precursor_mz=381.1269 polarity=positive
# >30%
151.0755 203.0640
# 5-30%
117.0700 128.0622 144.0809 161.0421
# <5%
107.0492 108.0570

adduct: [M+H]+
formula: C21H20N2O3S
fragments: 203.0640 C11H11N2S+, 151.0755 C9H11O2+
class: Naphthothiazoles
smiles: COc1ccc(CC(=O)Nc2nc3c(s2)CCc2ccccc2-3)cc1OC
instrument: Orbitrap ID-X
collision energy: NCE 60%
